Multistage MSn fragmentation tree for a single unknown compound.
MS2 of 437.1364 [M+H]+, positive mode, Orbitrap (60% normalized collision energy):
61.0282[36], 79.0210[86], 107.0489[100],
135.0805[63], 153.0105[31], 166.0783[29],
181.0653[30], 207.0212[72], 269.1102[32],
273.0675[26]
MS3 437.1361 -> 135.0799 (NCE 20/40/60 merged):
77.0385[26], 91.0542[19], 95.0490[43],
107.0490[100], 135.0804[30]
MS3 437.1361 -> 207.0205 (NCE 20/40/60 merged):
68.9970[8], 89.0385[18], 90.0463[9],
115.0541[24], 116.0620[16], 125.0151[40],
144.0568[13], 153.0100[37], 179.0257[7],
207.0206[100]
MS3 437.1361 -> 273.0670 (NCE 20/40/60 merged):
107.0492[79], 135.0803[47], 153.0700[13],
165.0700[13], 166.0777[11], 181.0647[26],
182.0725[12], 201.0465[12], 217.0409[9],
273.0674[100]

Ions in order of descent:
C22H26ClO7+ -(C13H15ClO6)-> C9H11O+
C22H26ClO7+ -(C11H18O5)-> C11H8ClO2+
C22H26ClO7+ -(C6H12O5)-> C16H14ClO2+
{"formula": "C22H25ClO7", "class": "Diphenylmethanes", "smiles": "CCOc1ccc(Cc2cc(C34OCC(CO)(O3)C(O)C(O)C4O)ccc2Cl)cc1", "name": "Ertugliflozin"}
